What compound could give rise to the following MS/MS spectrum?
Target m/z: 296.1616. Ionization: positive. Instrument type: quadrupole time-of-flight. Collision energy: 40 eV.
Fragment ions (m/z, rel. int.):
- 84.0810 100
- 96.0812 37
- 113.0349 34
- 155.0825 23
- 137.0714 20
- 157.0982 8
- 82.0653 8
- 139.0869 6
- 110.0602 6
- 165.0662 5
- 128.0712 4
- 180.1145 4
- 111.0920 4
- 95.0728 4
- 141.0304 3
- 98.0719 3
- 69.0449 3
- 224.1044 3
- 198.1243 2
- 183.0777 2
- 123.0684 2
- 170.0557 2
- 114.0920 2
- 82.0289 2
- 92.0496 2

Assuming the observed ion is [M+H]+, M is 296.1616 - 1.0073 = 295.1543 Da.
My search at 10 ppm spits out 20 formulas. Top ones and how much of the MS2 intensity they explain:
C14H21N3O4 +3.8 ppm, 100%
C8H22N7O3P +7.3 ppm, 89%
C9H19F2N7O2 -8.5 ppm, 87%
Top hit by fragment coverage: C14H21N3O4 [+3.8 ppm, RDBE 6]
Taking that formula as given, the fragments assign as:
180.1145 C9H14N3O+, loss of C5H8O3
128.0712 C6H10NO2+, loss of C8H12N2O2
113.0349 C4H5N2O2+, loss of C10H17NO2
110.0602 C6H8NO+, loss of C8H14N2O3
96.0812 C6H10N+, loss of C8H12N2O4
84.0810 C5H10N+, loss of C9H12N2O4; tetrahydropyridinium (piperidine type)
82.0653 C5H8N+, loss of C9H14N2O4
Our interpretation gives 3-[2-(3-cyclobutoxypiperidin-1-yl)-2-oxoethyl]-5-methyl-2,3-dihydro-1,3,4-oxadiazol-2-one (C14H21N3O4): Cc1nn(CC(=O)N2CCCC(OC3CCC3)C2)c(=O)o1
